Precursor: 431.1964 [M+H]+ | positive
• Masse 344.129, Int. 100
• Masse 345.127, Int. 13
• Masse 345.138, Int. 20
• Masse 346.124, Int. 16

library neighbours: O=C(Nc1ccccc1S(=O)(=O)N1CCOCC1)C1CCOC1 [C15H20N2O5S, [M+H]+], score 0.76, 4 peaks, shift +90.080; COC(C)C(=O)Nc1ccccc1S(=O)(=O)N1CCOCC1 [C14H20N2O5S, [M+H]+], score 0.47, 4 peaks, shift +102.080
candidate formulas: C18H28ClFN6O3 (-1.0 ppm), C21H27ClN6O2 (+1.7 ppm), C21H32FO6P (-6.8 ppm), C17H29F3N2O7 (-8.3 ppm); 147 CHNOPSFCl formulas within 10 ppm
formula: C21H27ClN6O2
precursor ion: C21H28ClN6O2+
smiles: CN1CCN(c2cc(NCC(c3ccc(Cl)cc3)N3CCOCC3)ncn2)CC1=O
instrument: Bruker timsTOF Pro 2
collision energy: 40 eV
ccs: 211.5
